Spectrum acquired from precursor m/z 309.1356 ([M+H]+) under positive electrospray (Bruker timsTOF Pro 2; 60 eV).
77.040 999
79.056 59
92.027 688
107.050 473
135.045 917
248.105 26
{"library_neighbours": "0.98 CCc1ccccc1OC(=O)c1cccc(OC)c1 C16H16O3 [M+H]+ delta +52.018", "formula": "C17H16N4O2", "fragments": "135.045 C8H7O2+; 107.050 C7H7O+; 77.040 C6H5+", "rdbe": "12", "smiles": "COc1ccc(C(=O)Nc2ccccc2-c2nncn2C)cc1"}
